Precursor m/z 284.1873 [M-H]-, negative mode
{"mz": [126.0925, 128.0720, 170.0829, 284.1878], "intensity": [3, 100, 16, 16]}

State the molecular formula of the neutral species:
C15H27NO4
RDBE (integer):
3
Structure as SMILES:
CCCC(O)(CCC)CC(=O)N1CCCCC1C(=O)O
Instrument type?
Bruker timsTOF Pro 2
CE:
stepped 20/40/60 eV
Collision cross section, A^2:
171.6
